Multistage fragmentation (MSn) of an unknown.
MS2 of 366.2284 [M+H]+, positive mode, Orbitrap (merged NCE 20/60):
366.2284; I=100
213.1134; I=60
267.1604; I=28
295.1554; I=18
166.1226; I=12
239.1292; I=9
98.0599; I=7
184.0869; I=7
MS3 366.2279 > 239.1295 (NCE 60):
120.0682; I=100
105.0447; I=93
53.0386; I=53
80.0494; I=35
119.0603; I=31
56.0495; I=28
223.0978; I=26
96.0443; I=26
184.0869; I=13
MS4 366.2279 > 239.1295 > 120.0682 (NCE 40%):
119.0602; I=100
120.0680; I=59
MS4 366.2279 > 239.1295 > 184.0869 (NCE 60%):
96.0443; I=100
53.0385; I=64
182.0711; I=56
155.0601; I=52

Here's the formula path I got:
C21H28N5O+ -(C7H13NO)-> C14H15N4+ -(C7H7N2)-> C7H8N2+
C21H28N5O+ -(C7H13NO)-> C14H15N4+ -(C3H5N)-> C11H10N3+
formula	C21H27N5O
smiles	C1CCCN1C(=O)C1CCN(c2cc(CC)nc(-c3ccccn3)n2)CC1
